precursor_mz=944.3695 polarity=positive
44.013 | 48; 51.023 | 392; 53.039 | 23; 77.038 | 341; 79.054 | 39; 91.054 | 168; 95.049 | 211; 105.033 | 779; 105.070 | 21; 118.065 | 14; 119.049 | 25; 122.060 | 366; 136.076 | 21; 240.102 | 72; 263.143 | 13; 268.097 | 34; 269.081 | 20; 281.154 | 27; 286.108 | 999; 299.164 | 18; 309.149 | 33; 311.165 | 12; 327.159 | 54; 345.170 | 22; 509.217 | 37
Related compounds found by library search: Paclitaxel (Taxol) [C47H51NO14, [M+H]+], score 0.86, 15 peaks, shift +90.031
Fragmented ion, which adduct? [M+H]+
Neutral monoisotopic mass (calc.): 943.3626
Best-fit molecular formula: C50H57NO17
Which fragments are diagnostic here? 105.033 = benzoyl, 91.054 = benzyl/tropylium, 77.038 = phenyl
SMILES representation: OC1C(OC2CC3OCC3(OC(C)=O)C3C(OC(=O)c4ccccc4)C4(O)CC(OC(=O)C(O)C(NC(=O)c5ccccc5)c5ccccc5)C(C)=C(C(O)C(=O)C23C)C4(C)C)OCC(O)C1O
Q: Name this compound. 10-Deacetyl-7-xylosyl Paclitaxel
MS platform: Orbitrap ID-X, MSn scans merged into one pseudo-MS2
Which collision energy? merged NCE 15/20/40/60
